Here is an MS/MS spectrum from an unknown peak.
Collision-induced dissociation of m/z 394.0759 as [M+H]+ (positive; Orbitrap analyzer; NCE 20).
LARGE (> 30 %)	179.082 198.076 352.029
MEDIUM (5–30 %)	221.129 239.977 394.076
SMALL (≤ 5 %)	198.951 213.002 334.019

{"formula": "C17H20BrN3O3", "smiles": "CC(C)N(C(=O)c1coc(C2CCOCC2)n1)c1ccc(Br)cn1"}
